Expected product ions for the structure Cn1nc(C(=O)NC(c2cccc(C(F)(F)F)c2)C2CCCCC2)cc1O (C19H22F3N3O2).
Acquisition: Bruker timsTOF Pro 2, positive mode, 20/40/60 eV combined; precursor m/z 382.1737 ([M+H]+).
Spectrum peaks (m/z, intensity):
ms2 <- data.frame(Mz = c(69.069, 109.045, 125.035, 133.045, 142.061, 153.051, 159.042, 165.051, 173.058, 185.058, 199.073, 241.121),
  RelativeIntensity = c(2.6, 3.8, 100.0, 8.7, 59.3, 8.5, 29.6, 5.5, 33.2, 11.9, 3.3, 9.0))
Collision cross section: 194.5
